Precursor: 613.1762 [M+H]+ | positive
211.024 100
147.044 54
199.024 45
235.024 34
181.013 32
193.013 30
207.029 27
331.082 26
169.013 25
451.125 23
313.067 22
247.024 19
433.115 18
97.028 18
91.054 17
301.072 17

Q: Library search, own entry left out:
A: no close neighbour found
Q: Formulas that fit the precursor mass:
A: C27H32O16 (-0.2 ppm), C25H23ClF6N10 (-1.7 ppm), C17H33FN6O15S (-3.2 ppm), C31H23F3N8OS (+3.5 ppm), C30H33ClF4N2OS2 (+4.9 ppm); 481 CHNOPSFCl formulas within 5 ppm
Q: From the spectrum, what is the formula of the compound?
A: C27H32O16
Q: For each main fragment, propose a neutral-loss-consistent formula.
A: 235.024 C11H7O6+; 211.024 C9H7O6+; 199.024 C8H7O6+; 193.013 C9H5O5+; 181.013 C8H5O5+
Q: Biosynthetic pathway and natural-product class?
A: Shikimates and Phenylpropanoids; Flavonoids
Q: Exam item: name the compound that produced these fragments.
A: Hydroxysafflor Yellow A
Q: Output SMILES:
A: O=C1C(=C(O)C=Cc2ccc(O)cc2)C(O)=C(C2OC(CO)C(O)C(O)C2O)C(=O)C1(O)C1OC(CO)C(O)C(O)C1O
Q: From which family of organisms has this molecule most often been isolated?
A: Asteraceae
Q: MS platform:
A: Orbitrap ID-X, MSn scans merged into one pseudo-MS2
Q: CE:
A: stepped or merged NCE 15/20/40/60
